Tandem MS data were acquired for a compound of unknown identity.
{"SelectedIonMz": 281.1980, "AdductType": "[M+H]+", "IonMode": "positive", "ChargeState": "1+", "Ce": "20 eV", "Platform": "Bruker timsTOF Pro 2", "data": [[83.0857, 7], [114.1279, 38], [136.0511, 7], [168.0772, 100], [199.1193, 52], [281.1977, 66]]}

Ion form [M+H]+; neutral M computed as 281.1980 - 1.0073 = 280.1907.
Neutral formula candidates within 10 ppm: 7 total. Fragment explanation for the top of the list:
C14H24N4O2 +2.8 ppm, 100%
C12H29N2O3P -3.1 ppm, 100%
C13H29ClN2O2 -3.7 ppm, 71%
C9H25ClN8 +5.9 ppm, 100%
Both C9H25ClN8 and C14H24N4O2 rationalize the MS/MS pattern to the same extent, and the correct formula is C14H24N4O2 (+2.8 ppm, RDBE 5).
Going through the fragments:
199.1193 C8H15N4O2+, loss of C6H10
168.0772 C7H10N3O2+, loss of C7H15N
136.0511 C6H6N3O+, loss of C8H19NO
114.1279 C7H16N+, loss of C7H9N3O2
83.0857 C6H11+, loss of C8H14N4O2
In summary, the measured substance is CC1(C(C)N(C)C(=O)Nc2cnn(CCOC)c2)CC1, of composition C14H24N4O2.
